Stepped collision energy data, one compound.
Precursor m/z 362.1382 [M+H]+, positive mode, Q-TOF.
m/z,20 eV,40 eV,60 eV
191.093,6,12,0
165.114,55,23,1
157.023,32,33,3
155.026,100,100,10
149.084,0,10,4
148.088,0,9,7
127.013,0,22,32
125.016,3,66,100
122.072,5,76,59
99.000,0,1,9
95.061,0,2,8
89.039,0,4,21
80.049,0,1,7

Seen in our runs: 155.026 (C8H8ClO+) tops the low-energy scan, 125.016 (C7H6Cl+) tops the high-energy scan.
Fragments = 191.093 C9H11N4O+; 165.114 C8H13N4+; 155.026 C8H8ClO+; 125.016 C7H6Cl+; 122.072 C6H8N3+; 89.039 C7H5+
Formula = C17H20ClN5O2
Smiles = COc1cc(Cl)ccc1CNC(=O)N1CCN(c2ncccn2)CC1
